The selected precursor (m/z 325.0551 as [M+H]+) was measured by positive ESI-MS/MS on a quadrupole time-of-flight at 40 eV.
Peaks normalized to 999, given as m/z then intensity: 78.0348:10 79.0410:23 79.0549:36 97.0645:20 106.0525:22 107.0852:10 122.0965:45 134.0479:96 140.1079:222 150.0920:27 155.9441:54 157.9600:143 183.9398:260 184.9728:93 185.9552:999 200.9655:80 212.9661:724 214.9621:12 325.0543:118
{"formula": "C14H17BrN2O2", "smiles": "O=C(c1cncc(Br)c1)N1CCC(O)C12CCCC2", "name": "1-(5-bromopyridine-3-carbonyl)-1-azaspiro[4.4]nonan-4-ol"}
